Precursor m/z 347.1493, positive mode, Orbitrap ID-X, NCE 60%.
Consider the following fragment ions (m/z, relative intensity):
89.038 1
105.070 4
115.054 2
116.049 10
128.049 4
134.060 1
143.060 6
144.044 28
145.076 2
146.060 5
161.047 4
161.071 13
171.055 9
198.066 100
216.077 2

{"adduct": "[M+H]+", "formula": "C20H18N4O2", "groups": "amide; benzene ring; indole", "smiles": "c1ccccc1CCNC(=O)Cn1c(-c2nnco2)cc2ccccc21"}
